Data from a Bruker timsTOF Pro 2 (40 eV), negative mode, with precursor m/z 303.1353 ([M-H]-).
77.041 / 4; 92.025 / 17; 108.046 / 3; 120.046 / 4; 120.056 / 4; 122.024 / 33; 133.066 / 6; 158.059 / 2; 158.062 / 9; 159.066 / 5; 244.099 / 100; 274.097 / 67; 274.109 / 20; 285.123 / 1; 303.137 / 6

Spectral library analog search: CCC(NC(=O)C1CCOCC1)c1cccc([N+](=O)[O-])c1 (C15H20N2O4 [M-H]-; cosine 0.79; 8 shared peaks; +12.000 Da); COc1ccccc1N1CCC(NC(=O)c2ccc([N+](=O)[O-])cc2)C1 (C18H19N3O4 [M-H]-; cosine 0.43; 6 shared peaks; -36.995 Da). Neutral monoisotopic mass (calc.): 304.1423. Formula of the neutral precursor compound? C16H20N2O4. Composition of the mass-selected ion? C16H19N2O4-. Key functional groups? amide; nitro; benzene ring. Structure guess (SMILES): N(C(=O)C1CC2CCC1O2)C(CC)c1cccc([N+](=O)[O-])c1.
